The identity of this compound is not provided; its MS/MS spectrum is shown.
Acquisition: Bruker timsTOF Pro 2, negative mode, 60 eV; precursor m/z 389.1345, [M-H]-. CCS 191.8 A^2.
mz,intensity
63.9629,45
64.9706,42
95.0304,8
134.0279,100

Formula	C20H23FN2O3S
Smiles	Cc1ccc(S(=O)(=O)N2CCCC2)cc1C(=O)NC(C)c1ccc(F)cc1
